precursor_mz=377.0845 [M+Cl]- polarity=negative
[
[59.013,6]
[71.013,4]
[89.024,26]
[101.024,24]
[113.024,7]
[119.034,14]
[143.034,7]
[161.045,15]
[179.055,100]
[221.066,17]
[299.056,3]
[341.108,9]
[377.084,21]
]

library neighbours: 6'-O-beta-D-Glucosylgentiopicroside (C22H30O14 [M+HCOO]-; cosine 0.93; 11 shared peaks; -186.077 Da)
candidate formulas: C14H19FN4O3S (-3.2 ppm), C12H22O11 (-3.3 ppm), C16H22O6S (+4.1 ppm); 36 CHNOPSFCl formulas within 5 ppm
formula: C12H22O11
precursor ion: C12H22ClO11-
neutral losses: ClH (hydrogen chloride) to 341.108
class: Organic oxygen compounds > Organooxygen compounds
smiles: O1C(COC2OC(CO)C(O)C(O)C2O)C(O)C(O)C1(O)CO
instrument: Orbitrap ID-X
collision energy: 20% (normalized)
